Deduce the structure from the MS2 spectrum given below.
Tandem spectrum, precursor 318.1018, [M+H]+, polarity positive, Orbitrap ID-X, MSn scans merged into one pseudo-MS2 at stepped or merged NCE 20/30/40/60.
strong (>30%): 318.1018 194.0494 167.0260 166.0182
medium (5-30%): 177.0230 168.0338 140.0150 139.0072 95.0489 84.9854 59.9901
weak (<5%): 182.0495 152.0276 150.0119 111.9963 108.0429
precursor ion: C14H16N5O2S+
formula: C14H15N5O2S
groups: methoxy, thioether, benzene ring, imidazole, pyrimidine
smiles: COc1ccccc1OCCSc1nc2ncnc(N)c2[nH]1
